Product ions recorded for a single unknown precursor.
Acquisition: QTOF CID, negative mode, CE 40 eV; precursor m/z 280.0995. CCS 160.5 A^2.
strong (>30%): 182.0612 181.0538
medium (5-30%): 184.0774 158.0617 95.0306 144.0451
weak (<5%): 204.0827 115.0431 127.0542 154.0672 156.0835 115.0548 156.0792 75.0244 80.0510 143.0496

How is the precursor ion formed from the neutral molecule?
[M-H]-
So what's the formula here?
C14H16FNO4
Which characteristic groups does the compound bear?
carboxylic acid, amide, methoxy, benzene ring, pyrrolidine, aryl fluoride
What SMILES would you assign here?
COCC1(C(=O)O)CCCN1C(=O)c1ccccc1F
Which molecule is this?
1-(2-fluorobenzoyl)-2-(methoxymethyl)pyrrolidine-2-carboxylic acid
